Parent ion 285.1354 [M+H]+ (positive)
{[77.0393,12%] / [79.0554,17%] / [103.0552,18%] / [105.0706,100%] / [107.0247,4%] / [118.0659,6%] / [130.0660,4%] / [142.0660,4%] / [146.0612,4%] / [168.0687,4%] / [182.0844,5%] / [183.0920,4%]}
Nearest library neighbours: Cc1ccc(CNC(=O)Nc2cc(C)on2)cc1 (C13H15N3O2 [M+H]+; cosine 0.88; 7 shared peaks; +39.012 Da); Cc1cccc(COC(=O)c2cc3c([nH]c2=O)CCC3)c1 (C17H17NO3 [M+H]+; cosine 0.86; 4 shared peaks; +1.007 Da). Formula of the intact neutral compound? C15H16N4O2. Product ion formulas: 130.0660 C9H8N+; 118.0659 C8H8N+; 105.0706 C8H9+; 103.0552 C8H7+; 79.0554 C6H7+; 77.0393 C6H5+. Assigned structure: COCc1cccc(CNc2ncnc3onc(C)c23)c1. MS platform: Bruker timsTOF Pro 2. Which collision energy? 40 eV. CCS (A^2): 170.3.
